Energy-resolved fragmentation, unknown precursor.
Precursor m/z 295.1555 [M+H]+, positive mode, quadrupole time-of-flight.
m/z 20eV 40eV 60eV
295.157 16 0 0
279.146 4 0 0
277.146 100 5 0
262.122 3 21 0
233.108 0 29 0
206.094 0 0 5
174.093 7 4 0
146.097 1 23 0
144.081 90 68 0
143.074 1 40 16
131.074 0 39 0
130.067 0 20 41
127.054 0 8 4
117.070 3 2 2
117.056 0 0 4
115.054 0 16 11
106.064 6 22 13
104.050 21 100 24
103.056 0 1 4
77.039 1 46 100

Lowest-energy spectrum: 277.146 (C17H17N4+) on top. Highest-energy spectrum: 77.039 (C6H5+) on top.
Main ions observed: 277.146 C17H17N4+, 262.122 C16H14N4+, 131.074 C9H9N+, 130.067 C9H8N+, 115.054 C9H7+, 106.064 C7H8N+, 104.050 C7H6N+, 77.039 C6H5+
Neutral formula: C17H18N4O
Inferred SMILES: CC(Nc1cccc(CO)c1)c1cn(-c2ccccc2)nn1
